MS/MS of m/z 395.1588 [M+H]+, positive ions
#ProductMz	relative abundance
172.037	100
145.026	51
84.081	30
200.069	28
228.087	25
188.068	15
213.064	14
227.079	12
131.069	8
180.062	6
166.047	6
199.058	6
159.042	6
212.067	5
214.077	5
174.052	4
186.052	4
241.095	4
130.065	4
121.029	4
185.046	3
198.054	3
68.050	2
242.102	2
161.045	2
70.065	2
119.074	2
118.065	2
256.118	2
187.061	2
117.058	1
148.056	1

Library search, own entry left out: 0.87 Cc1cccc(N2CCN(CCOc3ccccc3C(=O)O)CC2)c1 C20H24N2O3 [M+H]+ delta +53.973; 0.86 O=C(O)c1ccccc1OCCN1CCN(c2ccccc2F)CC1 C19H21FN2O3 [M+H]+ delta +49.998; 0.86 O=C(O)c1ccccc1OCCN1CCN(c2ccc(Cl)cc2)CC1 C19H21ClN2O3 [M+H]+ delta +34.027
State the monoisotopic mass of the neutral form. 394.1504
Candidate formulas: C25H27ClS (-1.7 ppm), C20H21F3N2O3 (+2.8 ppm), C17H30O6S2 (+8.0 ppm); 137 CHNOPSFCl formulas within 10 ppm
Which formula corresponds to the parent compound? C20H21F3N2O3
Which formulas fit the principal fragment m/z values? 227.079 C11H10F3N2+, 213.064 C10H8F3N2+, 200.069 C10H9F3N+, 188.068 C9H9F3N+, 180.062 C10H8F2N+, 172.037 C8H5F3N+, 145.026 C7H4F3+, 84.081 C5H10N+
Predicted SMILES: O=C(O)c1ccccc1OCCN1CCN(c2cccc(C(F)(F)F)c2)CC1
Instrument: Bruker timsTOF Pro 2
CE: 60 eV
CCS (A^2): 192.6
